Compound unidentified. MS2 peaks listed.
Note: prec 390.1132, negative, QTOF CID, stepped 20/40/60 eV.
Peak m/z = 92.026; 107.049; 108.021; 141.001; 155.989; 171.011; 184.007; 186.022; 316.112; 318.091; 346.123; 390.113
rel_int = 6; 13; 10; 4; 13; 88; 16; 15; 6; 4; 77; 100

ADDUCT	[M-H]-
FRAGMENTS	346.123 C17H20N3O3S-; 318.091 C15H16N3O3S-; 316.112 C16H18N3O2S-; 186.022 C7H8NO3S-; 184.007 C7H6NO3S-; 171.011 C7H7O3S-; 141.001 C6H5O2S-; 107.049 C7H7O-
FORMULA	C18H21N3O5S
RDBE	10
GROUPS	carboxylic acid, methoxy, tertiary amine, sulfonamide, benzene ring, pyridine, piperazine
SMILES	COc1ccc(S(=O)(=O)N2CCN(Cc3ncccc3C(=O)O)CC2)cc1
